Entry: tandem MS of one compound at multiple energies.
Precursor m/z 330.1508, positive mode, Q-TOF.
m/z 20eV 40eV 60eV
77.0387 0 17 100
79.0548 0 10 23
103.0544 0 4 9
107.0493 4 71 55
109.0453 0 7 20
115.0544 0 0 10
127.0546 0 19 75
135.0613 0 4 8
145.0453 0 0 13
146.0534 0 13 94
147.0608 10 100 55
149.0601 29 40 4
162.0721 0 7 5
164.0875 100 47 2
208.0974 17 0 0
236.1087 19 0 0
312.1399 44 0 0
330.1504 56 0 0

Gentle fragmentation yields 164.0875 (C10H11FN+) as the main ion, while stronger fragmentation makes 77.0387 (C6H5+) the main ion.
adduct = [M+H]+
formula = C19H20FNO3
smiles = O=C(CCOc1ccccc1)N1CC(O)CC1c1ccc(F)cc1
